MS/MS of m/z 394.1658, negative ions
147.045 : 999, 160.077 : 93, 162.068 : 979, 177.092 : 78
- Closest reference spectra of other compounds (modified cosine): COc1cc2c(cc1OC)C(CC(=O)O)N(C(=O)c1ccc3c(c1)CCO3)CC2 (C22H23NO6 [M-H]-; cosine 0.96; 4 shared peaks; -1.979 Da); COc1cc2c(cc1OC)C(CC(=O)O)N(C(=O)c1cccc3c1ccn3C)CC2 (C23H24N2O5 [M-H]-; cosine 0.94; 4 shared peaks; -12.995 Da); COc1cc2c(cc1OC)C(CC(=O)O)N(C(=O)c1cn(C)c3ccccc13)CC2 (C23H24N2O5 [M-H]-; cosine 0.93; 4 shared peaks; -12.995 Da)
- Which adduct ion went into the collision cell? [M-H]-
- Formulas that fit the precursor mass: C23H25NO5 (-0.5 ppm), C19H21F4N5 (-0.6 ppm), C13H27Cl2N9O (+3.8 ppm), C21H24F3NO3 (+5.7 ppm), C22H26N3O2P (-8.1 ppm); 91 CHNOPSFCl formulas within 10 ppm
- Give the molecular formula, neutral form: C23H25NO5
- Groups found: carboxylic acid; amide; methoxy; benzene ring
- Give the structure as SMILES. COc1cc2c(cc1OC)C(CC(=O)O)N(C(=O)c1ccc3c(c1)CCC3)CC2
- Instrument: Bruker timsTOF Pro 2
- Which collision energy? 40 eV
- CCS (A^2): 205.0
